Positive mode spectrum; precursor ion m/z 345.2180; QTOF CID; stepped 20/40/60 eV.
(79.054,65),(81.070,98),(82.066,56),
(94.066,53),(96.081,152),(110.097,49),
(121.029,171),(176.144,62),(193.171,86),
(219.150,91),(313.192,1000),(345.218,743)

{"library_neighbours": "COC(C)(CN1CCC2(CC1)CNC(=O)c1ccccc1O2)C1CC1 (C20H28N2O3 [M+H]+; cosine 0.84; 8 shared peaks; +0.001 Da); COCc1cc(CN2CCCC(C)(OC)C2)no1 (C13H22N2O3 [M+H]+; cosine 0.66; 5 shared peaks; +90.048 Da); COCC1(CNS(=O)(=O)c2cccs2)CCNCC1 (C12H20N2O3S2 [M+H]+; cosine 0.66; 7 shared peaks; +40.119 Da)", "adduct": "[M+H]+", "candidate_formulas": "C15H31F3N2OS (-0.6 ppm), C17H29FN2O4 (-1.2 ppm), C20H28N2O3 (+2.1 ppm), C10H26F2N8O3 (+3.3 ppm), C14H29N6O2P (+5.1 ppm); 27 CHNOPSFCl formulas within 10 ppm", "formula": "C20H28N2O3", "precursor_ion": "C20H29N2O3+", "fragments": "313.192 C19H25N2O2+, 121.029 C7H5O2+, 96.081 C6H10N+", "rdbe": "8", "smiles": "COC1(CN2CCC3(CC2)CNC(=O)c2ccccc2O3)CCCC1"}
